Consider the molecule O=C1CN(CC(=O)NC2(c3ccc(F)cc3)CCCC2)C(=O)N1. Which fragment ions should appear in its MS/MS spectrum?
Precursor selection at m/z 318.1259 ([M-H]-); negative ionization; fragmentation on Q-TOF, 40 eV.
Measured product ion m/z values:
"97.004","29" [C3HN2O2-] "111.021","100" "113.035","32" [C4H5N2O2-] "204.082","9" "220.112","15" "247.125","37" [C14H16FN2O-] "247.132","10" [C13H17N3O2-] "275.119","10" [C15H16FN2O2-]
Ion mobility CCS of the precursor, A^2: 174.3
